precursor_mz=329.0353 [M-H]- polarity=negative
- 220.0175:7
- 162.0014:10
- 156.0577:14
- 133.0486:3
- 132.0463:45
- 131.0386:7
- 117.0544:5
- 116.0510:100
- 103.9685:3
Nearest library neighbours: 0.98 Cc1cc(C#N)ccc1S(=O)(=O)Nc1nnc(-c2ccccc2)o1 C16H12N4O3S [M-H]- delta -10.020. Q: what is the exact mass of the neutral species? 330.0423. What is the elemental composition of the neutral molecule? C14H10N4O4S. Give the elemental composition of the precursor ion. C14H9N4O4S-. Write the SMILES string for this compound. S(=O)(=O)(Nc1nnc(-c2ccco2)o1)c1ccc(C#N)cc1C. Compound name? 4-cyano-N-[5-(furan-2-yl)-1,3,4-oxadiazol-2-yl]-2-methylbenzene-1-sulfonamide. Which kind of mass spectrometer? Bruker timsTOF Pro 2. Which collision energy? 60 eV. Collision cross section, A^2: 173.0.
